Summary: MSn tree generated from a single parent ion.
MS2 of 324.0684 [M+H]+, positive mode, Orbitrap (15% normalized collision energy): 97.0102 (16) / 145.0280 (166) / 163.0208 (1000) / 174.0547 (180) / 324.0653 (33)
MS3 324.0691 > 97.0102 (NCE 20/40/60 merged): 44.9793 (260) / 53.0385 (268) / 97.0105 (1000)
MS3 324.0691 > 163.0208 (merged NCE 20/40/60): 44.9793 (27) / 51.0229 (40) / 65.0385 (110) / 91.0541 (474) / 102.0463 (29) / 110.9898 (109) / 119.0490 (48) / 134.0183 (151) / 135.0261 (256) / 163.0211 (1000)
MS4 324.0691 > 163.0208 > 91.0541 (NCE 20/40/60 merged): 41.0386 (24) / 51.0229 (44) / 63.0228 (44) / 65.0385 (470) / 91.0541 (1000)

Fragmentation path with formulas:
C18H14NO3S+ -(C13H9NO3)-> C5H5S+
C18H14NO3S+ -(C9H7NO2)-> C9H7OS+ -(C2OS)-> C7H7+
Formula	C18H13NO3S
Smiles	C(NC(=O)c1cc2ccccc2o1)c1cc(-c2ccco2)cs1
